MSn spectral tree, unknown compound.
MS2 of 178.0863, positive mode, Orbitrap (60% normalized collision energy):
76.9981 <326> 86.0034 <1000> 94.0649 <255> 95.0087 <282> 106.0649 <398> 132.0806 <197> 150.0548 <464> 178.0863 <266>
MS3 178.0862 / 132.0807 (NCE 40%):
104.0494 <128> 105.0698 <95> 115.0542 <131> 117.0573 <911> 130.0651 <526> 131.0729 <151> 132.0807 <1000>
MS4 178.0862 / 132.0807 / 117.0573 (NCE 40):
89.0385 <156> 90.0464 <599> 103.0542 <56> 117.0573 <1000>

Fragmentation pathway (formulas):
C10H12NO2+, minus CH2O2 gives C9H10N+, minus CH3 gives C8H7N+
Question: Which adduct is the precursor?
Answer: [M+H]+
Question: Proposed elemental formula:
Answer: C10H11NO2
Question: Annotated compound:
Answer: 5,6,7,8-Tetrahydroquinoline-4-carboxylic acid
Question: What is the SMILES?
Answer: O=C(O)c1ccnc2c1CCCC2
